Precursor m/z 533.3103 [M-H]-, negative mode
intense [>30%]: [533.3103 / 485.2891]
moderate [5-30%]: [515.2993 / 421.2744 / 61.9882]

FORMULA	C30H46O8
FRAGMENTS	515.2993 C30H43O7-; 485.2891 C29H41O6-; 421.2744 C28H37O3-
NEUTRAL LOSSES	H2O (water) to 515.2993
CLASS	Prenol lipids / Sesterterpenoids
SMILES	CC1(CO)CC(O)C2(C(=O)O)CCC34CC3(C=CC3C5(C)C(O)C(O)C(O)C(C)(CO)C5CCC34C)C2C1
INSTRUMENT	Orbitrap ID-X
COLLISION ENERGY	NCE 45
